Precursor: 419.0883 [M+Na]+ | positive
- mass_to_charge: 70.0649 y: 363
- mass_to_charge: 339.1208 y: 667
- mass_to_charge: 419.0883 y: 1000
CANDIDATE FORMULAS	C13H24F3O6PS (+1.9 ppm), C12H20F4N2O6S (+3.2 ppm), C18H21O8P (+4.2 ppm); 104 CHNOPSFCl formulas within 5 ppm
FORMULA	C18H21O8P
CLASS	Phenylpropanoids and polyketides / Stilbenes
GROUPS	methoxy; phosphate; benzene ring
SMILES	COc1ccc(C=Cc2cc(OC)c(OC)c(OC)c2)cc1OP(=O)(O)O
NAME	Fosbretabulin
INSTRUMENT	Orbitrap ID-X, MSn scans merged into one pseudo-MS2
COLLISION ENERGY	NCE 20/30/40/60 merged
